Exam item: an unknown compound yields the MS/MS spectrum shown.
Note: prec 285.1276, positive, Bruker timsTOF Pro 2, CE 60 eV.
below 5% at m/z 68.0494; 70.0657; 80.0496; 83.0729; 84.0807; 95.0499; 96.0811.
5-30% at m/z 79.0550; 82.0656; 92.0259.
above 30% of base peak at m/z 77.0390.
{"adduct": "[M+H]+", "formula": "C13H20N2O3S", "smiles": "CNCC1CCN(S(=O)(=O)c2ccccc2OC)C1", "name": "{[1-(2-methoxybenzenesulfonyl)pyrrolidin-3-yl]methyl}(methyl)amine"}
